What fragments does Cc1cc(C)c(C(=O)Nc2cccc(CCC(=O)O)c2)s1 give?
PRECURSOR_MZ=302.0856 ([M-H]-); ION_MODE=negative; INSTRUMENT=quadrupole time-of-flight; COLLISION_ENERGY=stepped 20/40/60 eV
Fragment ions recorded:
70.9961 (3.7); 111.0277 (30.1) C6H7S-; 118.0661 (2.6) C8H8N-; 146.0613 (10.0) C9H8NO-; 190.0514 (59.0) C10H8NO3-; 256.0798 (2.5) C15H14NOS-; 258.0958 (4.3) C15H16NOS-; 302.0855 (100.0) C16H16NO3S-
